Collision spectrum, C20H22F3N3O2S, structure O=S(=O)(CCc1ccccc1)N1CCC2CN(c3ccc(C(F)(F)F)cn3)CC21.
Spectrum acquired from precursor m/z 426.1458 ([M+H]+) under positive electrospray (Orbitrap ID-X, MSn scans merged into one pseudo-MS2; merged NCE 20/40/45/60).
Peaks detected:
51.0229  30 (C4H3+);
53.0386  4 (C4H5+);
77.0385  18 (C6H5+);
79.0540  22 (C6H7+);
82.0647  4 (C5H8N+);
95.0490  27;
103.0540  24 (C8H7+);
105.0696  100 (C8H9+);
175.0476  4 (C7H6F3N2+);
200.1432  2;
426.1453  75 (C20H23F3N3O2S+)
